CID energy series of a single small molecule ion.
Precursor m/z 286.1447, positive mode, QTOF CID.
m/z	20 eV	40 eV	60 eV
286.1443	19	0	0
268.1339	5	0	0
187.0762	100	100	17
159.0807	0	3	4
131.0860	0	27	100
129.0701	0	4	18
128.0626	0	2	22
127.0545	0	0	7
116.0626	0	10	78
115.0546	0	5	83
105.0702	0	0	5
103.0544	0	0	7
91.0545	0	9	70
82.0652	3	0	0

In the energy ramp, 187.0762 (C12H11O2+) starts as the base peak and 131.0860 (C10H11+) ends as it.
Identify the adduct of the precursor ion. [M+H]+
From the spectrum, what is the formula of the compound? C17H19NO3
Structure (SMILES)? C#CCC(CO)NC(=O)c1oc2c(C)ccc(C)c2c1C
